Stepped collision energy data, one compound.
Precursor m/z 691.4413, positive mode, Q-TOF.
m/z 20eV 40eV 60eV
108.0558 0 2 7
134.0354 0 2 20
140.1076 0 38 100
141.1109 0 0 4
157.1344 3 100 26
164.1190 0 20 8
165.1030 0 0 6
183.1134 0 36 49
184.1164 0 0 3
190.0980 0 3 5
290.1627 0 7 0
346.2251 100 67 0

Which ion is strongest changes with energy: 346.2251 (C18H28N5O2+) at the low end, 140.1076 (C8H14NO+) at the high end.
Identify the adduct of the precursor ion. [2M+H]+. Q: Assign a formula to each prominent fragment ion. 346.2251 C18H28N5O2+, 183.1134 C9H15N2O2+, 164.1190 C9H14N3+, 157.1344 C8H17N2O+, 140.1076 C8H14NO+, 134.0354 C6H4N3O+. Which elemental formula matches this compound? C18H27N5O2. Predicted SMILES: CC(C)(C)n1cc(C#N)cc1NC(=O)NCCN1CCCCCC1=O.
